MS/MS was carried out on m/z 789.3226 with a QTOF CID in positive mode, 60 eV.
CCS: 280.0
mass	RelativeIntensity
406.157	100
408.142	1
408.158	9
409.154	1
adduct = [2M+Na]+
neutral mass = 383.1667
formula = C21H25N3O2S
